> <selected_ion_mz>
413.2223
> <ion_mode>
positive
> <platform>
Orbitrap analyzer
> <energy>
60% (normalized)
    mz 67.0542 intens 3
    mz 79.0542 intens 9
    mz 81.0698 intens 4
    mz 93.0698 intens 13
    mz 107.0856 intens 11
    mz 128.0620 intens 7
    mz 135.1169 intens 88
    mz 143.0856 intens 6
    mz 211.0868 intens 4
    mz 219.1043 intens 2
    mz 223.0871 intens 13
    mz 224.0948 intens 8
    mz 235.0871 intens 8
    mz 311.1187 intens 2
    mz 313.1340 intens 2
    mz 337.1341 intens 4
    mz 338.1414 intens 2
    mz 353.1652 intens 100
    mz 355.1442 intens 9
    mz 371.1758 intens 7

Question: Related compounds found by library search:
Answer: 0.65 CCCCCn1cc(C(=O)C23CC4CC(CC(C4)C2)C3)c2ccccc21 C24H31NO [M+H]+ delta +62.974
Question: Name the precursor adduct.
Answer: [M+H]+
Question: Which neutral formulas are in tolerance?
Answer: C27H28N2O2 (-0.1 ppm), C19H29F5N2O2 (+0.3 ppm), C20H33F4O2P (-1.0 ppm), C22H28F4N2O (+3.0 ppm); 45 CHNOPSFCl formulas within 5 ppm
Question: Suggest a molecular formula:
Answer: C27H28N2O2
Question: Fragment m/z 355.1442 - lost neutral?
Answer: C4H10
Question: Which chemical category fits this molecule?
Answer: Organoheterocyclic compounds > Benzimidazoles > Phenylbenzimidazoles
Question: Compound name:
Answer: (E)-LHF-535
Question: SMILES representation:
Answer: CC(C)Oc1ccc(-n2cnc3cc(C=Cc4ccc(C(C)(C)O)cc4)ccc32)cc1
